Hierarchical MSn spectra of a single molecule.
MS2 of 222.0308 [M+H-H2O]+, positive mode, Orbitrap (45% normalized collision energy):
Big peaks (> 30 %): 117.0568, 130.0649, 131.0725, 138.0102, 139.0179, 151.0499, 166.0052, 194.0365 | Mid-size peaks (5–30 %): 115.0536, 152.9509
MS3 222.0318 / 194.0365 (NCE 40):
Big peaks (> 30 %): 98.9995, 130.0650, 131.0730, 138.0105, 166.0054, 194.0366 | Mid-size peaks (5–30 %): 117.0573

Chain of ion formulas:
C11H9ClNO2+, minus CO gives C10H9ClNO+
What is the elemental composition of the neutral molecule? C11H10ClNO3
In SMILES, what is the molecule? O=C(O)c1cc(N2CCCC2=O)ccc1Cl
Substance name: 2-CHLORO-5-(2-OXOPYRROLIDIN-1-YL)BENZOIC ACID
